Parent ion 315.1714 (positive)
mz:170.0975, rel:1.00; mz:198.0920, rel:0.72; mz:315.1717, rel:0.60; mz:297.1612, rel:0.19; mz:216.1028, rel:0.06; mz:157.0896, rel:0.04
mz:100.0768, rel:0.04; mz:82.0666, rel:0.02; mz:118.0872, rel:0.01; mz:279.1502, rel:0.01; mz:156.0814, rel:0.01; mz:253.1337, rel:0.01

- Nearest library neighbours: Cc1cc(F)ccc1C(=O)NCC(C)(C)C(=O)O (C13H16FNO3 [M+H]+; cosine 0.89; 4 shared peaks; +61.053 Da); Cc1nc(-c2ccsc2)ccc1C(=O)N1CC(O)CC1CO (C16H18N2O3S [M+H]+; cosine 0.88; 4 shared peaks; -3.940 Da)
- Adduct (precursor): [M+H]+
- Computed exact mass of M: 314.1630
- What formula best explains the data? C18H22N2O3
- Note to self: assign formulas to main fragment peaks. 297.1612 C18H21N2O2+; 198.0920 C13H12NO+; 170.0975 C12H12N+; 157.0896 C11H11N+; 100.0768 C5H10NO+
- Losses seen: H2O (water) to 297.1612
- Candidate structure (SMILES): Cc1nc2ccccc2c(C)c1CC(=O)N1CC(O)CC(O)C1
- Any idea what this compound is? 1-[(3R,5S)-3,5-dihydroxypiperidin-1-yl]-2-(2,4-dimethylquinolin-3-yl)ethan-1-one
- Instrument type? Bruker timsTOF Pro 2
- CE: 40 eV
- Collision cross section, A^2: 173.8
